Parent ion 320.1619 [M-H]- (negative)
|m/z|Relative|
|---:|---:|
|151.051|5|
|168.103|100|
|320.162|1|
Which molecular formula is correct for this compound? C16H23N3O4. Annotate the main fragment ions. 168.103 C9H14NO2-, 151.051 C7H7N2O2-. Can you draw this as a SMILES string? Cc1cc(NC(=O)CCN2C(C(=O)O)CC3CCCCC32)no1. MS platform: Bruker timsTOF Pro 2. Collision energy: 20 eV. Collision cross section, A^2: 174.9.
